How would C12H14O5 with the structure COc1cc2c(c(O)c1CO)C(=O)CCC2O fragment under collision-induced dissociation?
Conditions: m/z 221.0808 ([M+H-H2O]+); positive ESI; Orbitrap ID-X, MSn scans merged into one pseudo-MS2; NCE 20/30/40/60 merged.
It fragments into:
[
77.039 ... 9 C6H5+,
89.039 ... 5 C7H5+,
91.054 ... 21 C7H7+,
95.049 ... 4 C6H7O+,
115.054 ... 31,
116.062 ... 5,
117.070 ... 22,
126.046 ... 15,
127.054 ... 11,
144.057 ... 8 C10H8O+,
145.065 ... 75 C10H9O+,
161.060 ... 6 C10H9O2+,
163.075 ... 6 C10H11O2+,
173.060 ... 29 C11H9O2+,
189.055 ... 20 C11H9O3+,
191.070 ... 16 C11H11O3+,
203.070 ... 7 C12H11O3+,
221.081 ... 100 C12H13O4+
]
